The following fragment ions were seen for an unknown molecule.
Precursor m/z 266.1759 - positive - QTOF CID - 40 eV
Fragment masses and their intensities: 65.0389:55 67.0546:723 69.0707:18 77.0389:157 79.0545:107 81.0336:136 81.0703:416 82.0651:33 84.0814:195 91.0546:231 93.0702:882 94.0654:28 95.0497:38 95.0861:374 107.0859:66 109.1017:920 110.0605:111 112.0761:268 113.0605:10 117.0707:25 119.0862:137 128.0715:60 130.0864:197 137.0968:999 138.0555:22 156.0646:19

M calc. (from [M+H]+): 266.1759 - 1.0073 = 265.1686 Da
Note: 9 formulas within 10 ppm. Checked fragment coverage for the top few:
C8H23N7OS +0.5 ppm, 47%
C15H23NO3 +3.1 ppm, 100%
C13H20FN5 -6.2 ppm, 70%
C9H24N5O2P +7.0 ppm, 52%
C8H20FN7O2 +8.9 ppm, 71%
C15H23NO3 explains the most fragment signal, so it is taken as the formula (+3.1 ppm, 5 rings plus double bonds).
Reading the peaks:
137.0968 C9H13O+, loss of C6H11NO2
130.0864 C6H12NO2+, loss of C9H12O
112.0761 C6H10NO+, loss of C9H14O2
109.1017 C8H13+, loss of C7H11NO3
95.0861 C7H11+, loss of C8H13NO3
93.0702 C7H9+, loss of C8H15NO3
91.0546 C7H7+, loss of C8H17NO3
81.0703 C6H9+, loss of C9H15NO3
67.0546 C5H7+, loss of C10H17NO3
Pretty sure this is CC1CCC(=CC(=O)N2CCC(C(=O)O)CC2)CC1 - formula checks out as C15H23NO3.
